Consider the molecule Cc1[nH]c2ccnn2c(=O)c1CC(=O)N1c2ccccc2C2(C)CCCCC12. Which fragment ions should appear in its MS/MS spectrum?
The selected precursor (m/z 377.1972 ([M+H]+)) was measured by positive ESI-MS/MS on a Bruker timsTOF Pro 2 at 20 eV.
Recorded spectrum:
162.0672 21 C8H8N3O+
188.1444 100 C13H18N+
190.0620 67 C9H8N3O2+
377.1981 14 C22H25N4O2+
